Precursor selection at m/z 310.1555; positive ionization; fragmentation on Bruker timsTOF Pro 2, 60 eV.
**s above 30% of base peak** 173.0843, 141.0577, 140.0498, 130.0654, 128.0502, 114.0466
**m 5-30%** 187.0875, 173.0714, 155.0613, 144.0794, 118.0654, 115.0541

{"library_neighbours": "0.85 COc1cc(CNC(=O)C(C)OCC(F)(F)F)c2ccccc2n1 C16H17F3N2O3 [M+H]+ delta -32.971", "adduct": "[M+H]+", "candidate_formulas": "C18H19N3O2 (+1.6 ppm), C10H20F5N3O2 (+2.1 ppm), C12H21F2N3O4 (-5.8 ppm), C11H16FN9O (+6.6 ppm), C15H23N3O2S (-9.3 ppm); 26 CHNOPSFCl formulas within 10 ppm", "formula": "C18H19N3O2", "fragments": "173.0843 C11H11NO+; 141.0577 C10H7N+; 130.0654 C9H8N+", "smiles": "COc1cc(CNC(=O)C2(C#N)CCCC2)c2ccccc2n1"}
